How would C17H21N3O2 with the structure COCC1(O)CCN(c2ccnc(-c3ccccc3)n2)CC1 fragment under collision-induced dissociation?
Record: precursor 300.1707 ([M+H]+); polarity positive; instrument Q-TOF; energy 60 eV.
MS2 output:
strong (>30%): 238.1350 184.0877 156.0688 155.0612
medium (5-30%): 254.1296 252.1504 198.1034 135.0920 129.0579 128.0502 104.0503 96.0814
